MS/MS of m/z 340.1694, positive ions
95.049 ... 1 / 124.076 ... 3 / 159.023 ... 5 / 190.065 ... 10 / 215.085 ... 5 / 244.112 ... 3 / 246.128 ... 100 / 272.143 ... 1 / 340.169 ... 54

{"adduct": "[M+H]+", "neutral_mass": "339.1617", "candidate_formulas": "C16H25N3O3S (+1.4 ppm), C13H23F6NO2 (-3.5 ppm), C18H23F2NO3 (-7.3 ppm), C13H29N3O3S2 (-8.6 ppm); 41 CHNOPSFCl formulas within 10 ppm", "formula": "C16H25N3O3S", "fragments": "246.128 C10H20N3O2S+; 215.085 C9H15N2O2S+; 159.023 C5H7N2O2S+; 124.076 C7H10NO+", "name": "N-[1-(furan-2-yl)ethyl]-N,3,5-trimethyl-1-(2-methylpropyl)-1H-pyrazole-4-sulfonamide", "smiles": "Cc1nn(CC(C)C)c(C)c1S(=O)(=O)N(C)C(C)c1ccco1", "instrument": "Bruker timsTOF Pro 2", "collision_energy": "20 eV", "ccs": "176.6"}
